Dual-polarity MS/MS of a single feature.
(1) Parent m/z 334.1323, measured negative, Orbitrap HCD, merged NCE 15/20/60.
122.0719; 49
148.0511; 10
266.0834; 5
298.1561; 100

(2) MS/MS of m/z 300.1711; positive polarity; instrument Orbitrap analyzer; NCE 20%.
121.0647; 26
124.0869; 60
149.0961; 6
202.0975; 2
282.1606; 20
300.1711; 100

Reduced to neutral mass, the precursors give 299.1629 from 334.1323 as [M+Cl]-, 299.1638 from 300.1711 as [M+H]+.
1. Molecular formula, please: C17H21N3O2
2. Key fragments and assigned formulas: from the [M+H]+ precursor, 282.1606 C17H20N3O+, 149.0961 C10H13O+, 124.0869 C6H10N3+, 121.0647 C8H9O+
3. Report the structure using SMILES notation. COc1ccc(CC(C)C(=O)Nc2cc(C3CC3)[nH]n2)cc1
